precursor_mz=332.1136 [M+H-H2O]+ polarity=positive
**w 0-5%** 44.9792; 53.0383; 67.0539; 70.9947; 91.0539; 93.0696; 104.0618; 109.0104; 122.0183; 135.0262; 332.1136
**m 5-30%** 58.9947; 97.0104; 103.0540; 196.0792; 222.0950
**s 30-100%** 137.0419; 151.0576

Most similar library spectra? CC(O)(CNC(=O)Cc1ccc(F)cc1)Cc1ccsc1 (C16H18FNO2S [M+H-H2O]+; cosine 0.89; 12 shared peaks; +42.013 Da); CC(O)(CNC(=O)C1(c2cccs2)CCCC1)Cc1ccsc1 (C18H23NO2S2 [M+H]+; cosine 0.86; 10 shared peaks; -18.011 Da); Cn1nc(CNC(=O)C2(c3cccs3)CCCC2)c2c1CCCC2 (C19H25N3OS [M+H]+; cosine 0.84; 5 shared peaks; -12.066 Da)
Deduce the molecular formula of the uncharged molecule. C18H23NO2S2
Determine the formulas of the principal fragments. 222.0950 C12H16NOS+, 196.0792 C10H14NOS+, 151.0576 C9H11S+, 137.0419 C8H9S+, 97.0104 C5H5S+
Annotation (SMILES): CC(O)c1ccc(CCNC(=O)C2(c3cccs3)CCCC2)s1
Which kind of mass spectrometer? Orbitrap ID-X
Collision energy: stepped or merged NCE 15/20/60
